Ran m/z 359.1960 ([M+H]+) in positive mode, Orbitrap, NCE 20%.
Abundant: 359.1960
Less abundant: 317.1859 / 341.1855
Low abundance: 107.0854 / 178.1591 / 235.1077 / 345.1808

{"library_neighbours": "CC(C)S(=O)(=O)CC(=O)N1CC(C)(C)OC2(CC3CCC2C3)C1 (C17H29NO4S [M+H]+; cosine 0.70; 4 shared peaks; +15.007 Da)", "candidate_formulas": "C10H24F2N8O4 (-0.4 ppm), C18H28F2N2OS (-0.9 ppm), C15H27ClN6O2 (+0.9 ppm), C20H26N2O4 (-1.5 ppm); 26 CHNOPSFCl formulas within 5 ppm", "formula": "C20H26N2O4", "groups": "ester, amide, methoxy, pyridine, morpholine", "smiles": "COC(=O)c1ccnc(C(=O)N2CC(C)(C)OC3(CC4CCC3C4)C2)c1"}
